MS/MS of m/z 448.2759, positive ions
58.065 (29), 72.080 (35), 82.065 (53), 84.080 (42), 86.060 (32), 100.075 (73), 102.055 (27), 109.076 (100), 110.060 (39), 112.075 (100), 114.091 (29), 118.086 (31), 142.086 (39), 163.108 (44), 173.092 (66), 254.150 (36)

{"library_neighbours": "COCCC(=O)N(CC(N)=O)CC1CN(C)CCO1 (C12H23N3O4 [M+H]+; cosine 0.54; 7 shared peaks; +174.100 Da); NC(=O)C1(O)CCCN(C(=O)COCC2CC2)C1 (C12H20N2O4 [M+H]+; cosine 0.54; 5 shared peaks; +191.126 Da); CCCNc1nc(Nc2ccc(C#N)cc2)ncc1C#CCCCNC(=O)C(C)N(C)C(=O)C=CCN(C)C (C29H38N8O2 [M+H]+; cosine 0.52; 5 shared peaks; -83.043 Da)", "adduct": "[M+H]+", "formula": "C19H37N5O7", "class": "Organic oxygen compounds > Organooxygen compounds > Carbohydrates and carbohydrate conjugates", "np_class": "Carbohydrates / Polyols / Amino cyclitols", "groups": "alcohol; primary amine; secondary amine", "smiles": "C1(OC2OCC(C)(O)C(NC)C2O)C(N)CC(N)C(OC2OC(CN)=CCC2N)C1O", "name": "sisomicin", "reported_from": "Micromonospora inyonensis", "instrument": "Orbitrap ID-X", "collision_energy": "NCE 60"}
